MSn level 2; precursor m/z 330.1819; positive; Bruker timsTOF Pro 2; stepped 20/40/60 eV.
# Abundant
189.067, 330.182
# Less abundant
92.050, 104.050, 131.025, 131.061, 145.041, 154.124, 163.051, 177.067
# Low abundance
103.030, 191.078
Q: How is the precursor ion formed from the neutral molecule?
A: [M+H]+
Q: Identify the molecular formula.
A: C18H23N3O3
Q: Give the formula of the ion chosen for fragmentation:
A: C18H24N3O3+
Q: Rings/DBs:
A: 9
Q: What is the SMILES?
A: COC(=O)c1cccn2cc(CN3CCOC4CCCCC43)nc12
Q: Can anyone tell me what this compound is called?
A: methyl 2-[(octahydro-2H-1,4-benzoxazin-4-yl)methyl]imidazo[1,2-a]pyridine-8-carboxylate
